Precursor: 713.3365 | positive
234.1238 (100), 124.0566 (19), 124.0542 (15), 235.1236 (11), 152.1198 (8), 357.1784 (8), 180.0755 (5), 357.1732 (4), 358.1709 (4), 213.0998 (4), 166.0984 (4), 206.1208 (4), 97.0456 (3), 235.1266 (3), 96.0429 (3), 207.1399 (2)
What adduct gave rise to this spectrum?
[2M+H]+
Formula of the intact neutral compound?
C19H21FN4O2
Report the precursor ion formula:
C38H43F2N8O4+
Main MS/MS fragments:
234.1238 C12H16N3O2+; 124.0542 C7H7FN+
Top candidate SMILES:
O=C(C1CC(=O)N(c2ccccc2F)C1)N1CCC(c2ccn[nH]2)CC1
Which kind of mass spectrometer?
Bruker timsTOF Pro 2
CE:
60 eV
Collision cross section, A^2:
253.2
